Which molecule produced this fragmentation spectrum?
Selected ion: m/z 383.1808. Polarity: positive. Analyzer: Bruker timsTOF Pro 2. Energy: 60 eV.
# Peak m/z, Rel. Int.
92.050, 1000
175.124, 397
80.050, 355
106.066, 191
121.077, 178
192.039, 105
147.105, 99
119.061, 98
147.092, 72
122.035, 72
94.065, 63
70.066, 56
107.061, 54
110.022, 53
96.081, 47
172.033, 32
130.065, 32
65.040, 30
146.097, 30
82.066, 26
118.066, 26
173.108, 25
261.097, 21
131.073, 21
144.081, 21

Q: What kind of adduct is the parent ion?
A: [M+H]+
Q: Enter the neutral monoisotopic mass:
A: 382.1729
Q: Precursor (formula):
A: C17H22F3N6O+
Q: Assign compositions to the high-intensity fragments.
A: 121.077 C7H9N2+; 106.066 C7H8N+; 92.050 C6H6N+
Q: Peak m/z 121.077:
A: C7H9N2+
Q: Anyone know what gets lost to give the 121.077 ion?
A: C10H13F3N4O
Q: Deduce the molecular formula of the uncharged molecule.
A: C17H21F3N6O
Q: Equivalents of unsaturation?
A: 9
Q: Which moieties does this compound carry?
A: tertiary amine; urea; pyridine; piperidine; pyrazole; trifluoromethyl
Q: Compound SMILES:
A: c1c(NC(=O)NC2CCN(Cc3ccncc3)CC2)cnn1CC(F)(F)F
